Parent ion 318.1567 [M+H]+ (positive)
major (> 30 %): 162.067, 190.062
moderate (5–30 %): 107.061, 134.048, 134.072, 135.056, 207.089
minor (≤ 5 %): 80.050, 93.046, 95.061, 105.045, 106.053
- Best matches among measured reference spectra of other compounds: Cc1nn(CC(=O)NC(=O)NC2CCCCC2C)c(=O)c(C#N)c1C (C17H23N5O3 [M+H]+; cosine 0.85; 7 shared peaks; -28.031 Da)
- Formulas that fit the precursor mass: C15H19N5O3 (+2.0 ppm), C9H20N9O2P (+5.3 ppm), C10H19F4N5O2 (+6.1 ppm), C10H17F2N9O (-9.4 ppm); 31 CHNOPSFCl formulas within 10 ppm
- Determine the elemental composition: C15H19N5O3
- Best-matching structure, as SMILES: Cc1nn(CC(=O)NC(=O)NC2CCCC2)c(=O)c(C#N)c1C
- Which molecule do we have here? 1-[2-(5-cyano-3,4-dimethyl-6-oxo-1,6-dihydropyridazin-1-yl)acetyl]-3-cyclopentylurea
- Instrument: Bruker timsTOF Pro 2
- Collision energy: stepped 20/40/60 eV
- Collision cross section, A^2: 251.4
